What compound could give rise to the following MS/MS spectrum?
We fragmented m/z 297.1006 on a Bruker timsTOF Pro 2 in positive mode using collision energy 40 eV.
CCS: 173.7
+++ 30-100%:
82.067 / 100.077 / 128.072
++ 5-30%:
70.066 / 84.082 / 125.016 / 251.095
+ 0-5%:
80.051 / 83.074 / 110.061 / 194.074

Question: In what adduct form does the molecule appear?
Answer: [M+H]+
Question: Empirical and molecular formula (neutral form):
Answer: C14H17ClN2O3
Question: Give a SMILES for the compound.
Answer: O=C(CN1CCCC1C(=O)O)NCc1cccc(Cl)c1
